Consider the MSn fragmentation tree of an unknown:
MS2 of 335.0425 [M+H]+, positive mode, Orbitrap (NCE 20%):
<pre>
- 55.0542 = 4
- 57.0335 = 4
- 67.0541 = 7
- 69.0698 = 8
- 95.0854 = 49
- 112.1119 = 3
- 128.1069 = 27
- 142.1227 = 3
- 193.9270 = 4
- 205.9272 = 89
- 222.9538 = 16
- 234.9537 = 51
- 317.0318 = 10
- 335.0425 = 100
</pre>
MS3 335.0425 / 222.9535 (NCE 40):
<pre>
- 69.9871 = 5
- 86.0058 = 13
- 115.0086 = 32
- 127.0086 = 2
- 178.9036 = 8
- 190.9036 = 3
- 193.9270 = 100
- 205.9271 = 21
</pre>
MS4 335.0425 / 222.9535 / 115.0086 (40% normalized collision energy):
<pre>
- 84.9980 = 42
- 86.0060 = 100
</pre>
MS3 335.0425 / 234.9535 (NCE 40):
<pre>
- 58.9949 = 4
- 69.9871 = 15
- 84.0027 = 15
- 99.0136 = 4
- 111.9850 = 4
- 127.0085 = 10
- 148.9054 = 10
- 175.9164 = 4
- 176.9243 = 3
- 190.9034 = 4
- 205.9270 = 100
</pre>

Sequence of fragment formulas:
C12H20BrN2O2S+, minus C7H12O gives C5H8BrN2OS+, minus CH3BrN gives C4H5NOS+
C12H20BrN2O2S+, minus C6H12O gives C6H8BrN2OS+
{"formula": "C12H19BrN2O2S", "smiles": "COc1nsc(CNCC(CO)CC2CC2)c1Br"}
